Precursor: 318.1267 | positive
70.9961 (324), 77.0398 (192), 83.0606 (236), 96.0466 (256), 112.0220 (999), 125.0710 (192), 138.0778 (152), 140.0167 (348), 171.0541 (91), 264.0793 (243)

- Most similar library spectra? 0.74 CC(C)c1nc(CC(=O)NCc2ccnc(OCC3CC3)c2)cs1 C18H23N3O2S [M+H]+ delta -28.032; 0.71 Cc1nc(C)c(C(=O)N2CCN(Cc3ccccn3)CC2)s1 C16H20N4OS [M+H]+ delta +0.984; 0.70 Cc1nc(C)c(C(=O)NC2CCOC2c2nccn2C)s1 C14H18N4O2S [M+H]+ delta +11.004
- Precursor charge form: [M+H]+
- Which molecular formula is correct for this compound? C16H19N3O2S
- What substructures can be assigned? amide; pyridine; thiazole
- Chemical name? N-{[2-(cyclopropylmethoxy)pyridin-4-yl]methyl}-2-(2-methyl-1,3-thiazol-4-yl)acetamide
- Identify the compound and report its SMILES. Cc1nc(CC(=O)NCc2ccnc(OCC3CC3)c2)cs1
- Instrument: Bruker timsTOF Pro 2
- Collision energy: 40 eV
- Collision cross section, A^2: 169.2
